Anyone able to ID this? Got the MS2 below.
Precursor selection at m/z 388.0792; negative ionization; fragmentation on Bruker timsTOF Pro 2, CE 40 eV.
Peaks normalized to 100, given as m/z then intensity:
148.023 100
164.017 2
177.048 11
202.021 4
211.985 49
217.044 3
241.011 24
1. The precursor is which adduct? [M-H]-
2. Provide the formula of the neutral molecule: C18H19N3O3S2
3. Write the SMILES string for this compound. N(C)(CC(=O)Nc1ccc(C)cc1)S(=O)(=O)c1ccc2nc(C)sc2c1
